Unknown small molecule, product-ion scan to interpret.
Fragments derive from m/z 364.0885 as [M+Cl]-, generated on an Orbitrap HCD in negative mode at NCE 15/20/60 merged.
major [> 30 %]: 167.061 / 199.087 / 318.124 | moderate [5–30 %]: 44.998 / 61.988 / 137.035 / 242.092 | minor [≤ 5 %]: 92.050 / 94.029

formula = C17H19N3O2S
smiles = O=C(NCCc1ccncc1)c1ccc(OC2CCSC2)nc1
